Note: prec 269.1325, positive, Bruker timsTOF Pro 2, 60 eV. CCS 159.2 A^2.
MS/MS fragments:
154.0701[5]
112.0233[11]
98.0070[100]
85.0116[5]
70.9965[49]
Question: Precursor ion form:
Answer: [M+H]+
Question: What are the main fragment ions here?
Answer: 154.0701 C8H12NS+; 98.0070 C4H4NS+
Question: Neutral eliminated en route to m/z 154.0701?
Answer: C5H9NO2
Question: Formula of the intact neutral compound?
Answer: C13H20N2O2S
Question: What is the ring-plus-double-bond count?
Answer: 5
Question: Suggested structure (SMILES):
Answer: CC(C)(C)c1nc(CN2CCCC2C(=O)O)cs1
